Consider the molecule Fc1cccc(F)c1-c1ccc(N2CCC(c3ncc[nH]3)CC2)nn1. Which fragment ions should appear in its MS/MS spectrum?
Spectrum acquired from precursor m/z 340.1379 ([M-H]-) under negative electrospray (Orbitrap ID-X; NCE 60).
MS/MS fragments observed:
over 30%: 121.077,158.040 | 5 to 30%: 93.034,97.051,106.053,138.034,186.047,206.053
